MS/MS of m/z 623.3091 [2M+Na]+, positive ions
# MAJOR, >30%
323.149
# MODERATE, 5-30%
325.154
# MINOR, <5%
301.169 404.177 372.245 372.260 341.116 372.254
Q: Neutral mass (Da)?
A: 300.1586
Q: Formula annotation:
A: C16H20N4O2
Q: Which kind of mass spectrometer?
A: Bruker timsTOF Pro 2
Q: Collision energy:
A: 20 eV
Q: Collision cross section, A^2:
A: 251.1
